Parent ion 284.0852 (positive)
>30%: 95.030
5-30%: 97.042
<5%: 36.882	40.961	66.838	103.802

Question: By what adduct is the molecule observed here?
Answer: [M+H-H2O]+
Question: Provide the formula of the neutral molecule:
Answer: C14H17ClFNO3
Question: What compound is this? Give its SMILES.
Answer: CC(C)C(C)(CC(=O)O)NC(=O)c1ccc(Cl)c(F)c1
Question: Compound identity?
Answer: 3-[(4-chloro-3-fluorophenyl)formamido]-3,4-dimethylpentanoic acid
Question: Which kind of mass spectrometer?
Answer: Bruker timsTOF Pro 2
Question: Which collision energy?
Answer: 60 eV
Question: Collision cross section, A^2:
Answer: 160.0
